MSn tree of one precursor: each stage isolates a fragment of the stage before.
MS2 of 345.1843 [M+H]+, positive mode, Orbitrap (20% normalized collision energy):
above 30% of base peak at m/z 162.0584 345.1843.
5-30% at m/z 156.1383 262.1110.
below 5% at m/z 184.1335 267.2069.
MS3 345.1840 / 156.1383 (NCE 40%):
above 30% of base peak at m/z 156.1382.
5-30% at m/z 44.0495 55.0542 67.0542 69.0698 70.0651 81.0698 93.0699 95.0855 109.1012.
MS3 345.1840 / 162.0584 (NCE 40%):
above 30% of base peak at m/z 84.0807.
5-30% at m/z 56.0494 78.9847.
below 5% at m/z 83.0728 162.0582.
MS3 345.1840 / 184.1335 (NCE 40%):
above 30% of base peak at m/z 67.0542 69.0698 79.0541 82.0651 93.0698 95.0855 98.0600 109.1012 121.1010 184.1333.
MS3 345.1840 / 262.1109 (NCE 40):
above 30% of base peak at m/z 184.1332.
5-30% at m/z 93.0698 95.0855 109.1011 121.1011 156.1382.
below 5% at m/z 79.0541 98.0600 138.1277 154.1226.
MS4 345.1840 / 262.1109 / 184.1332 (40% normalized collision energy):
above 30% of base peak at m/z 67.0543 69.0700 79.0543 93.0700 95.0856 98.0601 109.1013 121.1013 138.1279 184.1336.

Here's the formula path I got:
C16H29N2O4S+, minus C7H11NO3S gives C9H18NO+
C16H29N2O4S+, minus C10H17NO2 gives C6H12NO2S+
C16H29N2O4S+, minus C6H11NO2S gives C10H18NO2+
{"formula": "C16H28N2O4S", "smiles": "CS(=O)(=O)N1CCCCC1C(=O)N1CCC(C2CCOCC2)C1"}
